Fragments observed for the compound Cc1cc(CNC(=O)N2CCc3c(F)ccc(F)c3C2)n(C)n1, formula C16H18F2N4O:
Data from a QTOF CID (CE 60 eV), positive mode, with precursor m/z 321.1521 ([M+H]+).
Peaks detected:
70.041, 3 | 82.066, 3 | 95.061, 16 | 97.076, 12 [C5H9N2+] | 109.077, 100 | 127.036, 6 [C7H5F2+] | 133.045, 6 | 152.083, 30 [C7H10N3O+] | 153.052, 6 [C9H7F2+] | 178.047, 8 [C10H6F2N+] | 209.074, 6
Collision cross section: 177.1
